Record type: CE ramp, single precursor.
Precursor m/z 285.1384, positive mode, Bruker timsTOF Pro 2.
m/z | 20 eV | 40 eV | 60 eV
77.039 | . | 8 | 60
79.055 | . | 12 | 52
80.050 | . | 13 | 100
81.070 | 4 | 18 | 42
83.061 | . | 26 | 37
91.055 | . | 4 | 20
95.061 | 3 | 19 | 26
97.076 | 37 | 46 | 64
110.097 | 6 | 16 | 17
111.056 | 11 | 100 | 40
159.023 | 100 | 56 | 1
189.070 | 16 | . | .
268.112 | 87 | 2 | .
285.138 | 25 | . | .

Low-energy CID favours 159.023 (C5H7N2O2S+), whereas high-energy CID favours 80.050 (C5H6N+).
{"adduct": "[M+H]+", "fragments": "268.112 C12H18N3O2S+; 189.070 C7H13N2O2S+; 159.023 C5H7N2O2S+; 110.097 C7H12N+; 97.076 C5H9N2+; 95.061 C5H7N2+; 91.055 C7H7+; 83.061 C4H7N2+", "formula": "C12H20N4O2S", "smiles": "Cc1cnn(C)c1S(=O)(=O)N1CC(N)C2(CCC2)C1"}
